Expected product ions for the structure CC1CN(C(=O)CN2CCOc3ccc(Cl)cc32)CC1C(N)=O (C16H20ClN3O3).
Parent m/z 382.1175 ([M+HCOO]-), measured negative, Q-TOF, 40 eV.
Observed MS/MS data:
large (above 30% of base peak) at m/z 151.9907 [C7H3ClNO-]; 208.0168 [C10H7ClNO2-]; 88.0404.
medium (5-30%) at m/z 178.0249; 84.0452 [C4H6NO-]; 127.0879 [C6H11N2O-]; 247.0484; 142.0075 [C6H5ClNO-].
small (below 5%) at m/z 336.1070; 180.0183; 182.0022 [C8H5ClNO2-]; 292.1059; 251.0701.
CCS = 188.1
